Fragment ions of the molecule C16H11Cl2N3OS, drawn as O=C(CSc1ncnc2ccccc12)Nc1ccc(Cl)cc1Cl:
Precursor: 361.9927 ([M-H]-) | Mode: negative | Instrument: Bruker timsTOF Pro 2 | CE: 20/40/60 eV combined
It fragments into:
strong (>30%): 161.018 [C8H5N2S-] 288.010
medium (5-30%): 145.041 175.032
weak (<5%): 176.932 361.989 [C16H10Cl2N3OS-]
Collision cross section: 183.5
